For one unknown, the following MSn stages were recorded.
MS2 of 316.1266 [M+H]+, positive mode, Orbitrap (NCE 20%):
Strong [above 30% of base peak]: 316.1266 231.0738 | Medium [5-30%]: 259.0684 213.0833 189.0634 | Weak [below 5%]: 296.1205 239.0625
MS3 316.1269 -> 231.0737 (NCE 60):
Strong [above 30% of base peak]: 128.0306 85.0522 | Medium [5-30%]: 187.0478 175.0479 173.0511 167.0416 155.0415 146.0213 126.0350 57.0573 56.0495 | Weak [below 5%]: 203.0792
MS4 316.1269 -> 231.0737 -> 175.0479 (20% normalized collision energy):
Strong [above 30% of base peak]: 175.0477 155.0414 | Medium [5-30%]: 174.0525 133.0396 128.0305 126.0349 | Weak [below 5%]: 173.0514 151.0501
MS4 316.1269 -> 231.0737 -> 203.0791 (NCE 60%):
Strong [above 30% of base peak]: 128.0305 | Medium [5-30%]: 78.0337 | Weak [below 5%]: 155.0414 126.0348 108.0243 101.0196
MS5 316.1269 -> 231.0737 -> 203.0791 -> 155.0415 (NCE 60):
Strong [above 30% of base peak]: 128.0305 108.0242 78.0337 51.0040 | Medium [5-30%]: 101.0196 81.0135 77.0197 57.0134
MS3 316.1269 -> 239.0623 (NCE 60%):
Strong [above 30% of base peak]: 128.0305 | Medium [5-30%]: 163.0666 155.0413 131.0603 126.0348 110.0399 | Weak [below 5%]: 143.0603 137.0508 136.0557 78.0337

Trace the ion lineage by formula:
C14H17F3N3O2+ -(C4H7NO)-> C10H10F3N2O+ -(C3H4O)-> C7H6F3N2+
C14H17F3N3O2+ -(C4H7NO)-> C10H10F3N2O+ -(CO)-> C9H10F3N2+ -(C2H5F)-> C7H5F2N2+
C14H17F3N3O2+ -(C3H8FN)-> C11H9F2N2O2+
Proposed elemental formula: C14H16F3N3O2. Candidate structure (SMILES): O=C(NC1CC1)C1CN(c2ncccc2C(F)(F)F)CCO1. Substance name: N-cyclopropyl-4-[3-(trifluoromethyl)pyridin-2-yl]morpholine-2-carboxamide.
